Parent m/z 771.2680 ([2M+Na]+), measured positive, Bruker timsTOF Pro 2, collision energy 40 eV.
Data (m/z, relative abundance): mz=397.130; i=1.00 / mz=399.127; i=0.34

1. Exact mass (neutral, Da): 374.1397
2. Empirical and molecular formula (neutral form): C20H23ClN2O3
